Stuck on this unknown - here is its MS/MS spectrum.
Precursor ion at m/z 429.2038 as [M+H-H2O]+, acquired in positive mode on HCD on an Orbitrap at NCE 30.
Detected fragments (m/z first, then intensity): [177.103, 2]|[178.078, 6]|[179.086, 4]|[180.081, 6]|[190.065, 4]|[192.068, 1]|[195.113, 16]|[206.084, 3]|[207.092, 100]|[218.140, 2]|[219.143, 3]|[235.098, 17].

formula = C24H26N6O3
groups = carboxylic acid, alcohol, benzene ring, imidazole
name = Olmesartan
smiles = CCCc1nc(C(C)(C)O)c(C(=O)O)n1Cc1ccc(-c2ccccc2-c2nn[nH]n2)cc1
